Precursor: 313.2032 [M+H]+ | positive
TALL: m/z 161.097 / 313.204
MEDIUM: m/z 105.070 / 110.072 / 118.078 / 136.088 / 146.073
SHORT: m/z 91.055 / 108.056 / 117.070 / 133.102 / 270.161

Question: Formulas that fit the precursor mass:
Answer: C10H26ClFN8 (+2.0 ppm), C18H24N4O (+2.9 ppm), C8H25FN10S (-2.9 ppm), C13H24F4N4 (+7.1 ppm), C15H28N4OS (-7.9 ppm); 19 CHNOPSFCl formulas within 10 ppm
Question: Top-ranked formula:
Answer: C18H24N4O
Question: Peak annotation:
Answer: 161.097 C11H13O+; 136.088 C7H10N3+; 133.102 C10H13+; 118.078 C9H10+; 110.072 C5H8N3+
Question: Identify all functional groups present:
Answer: amide; benzene ring
Question: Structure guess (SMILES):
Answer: CC(NC(=O)c1ccc(C(C)(C)C)cc1)c1nnc2n1CCC2
Question: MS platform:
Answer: Bruker timsTOF Pro 2
Question: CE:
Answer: stepped 20/40/60 eV
Question: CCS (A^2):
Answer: 188.1
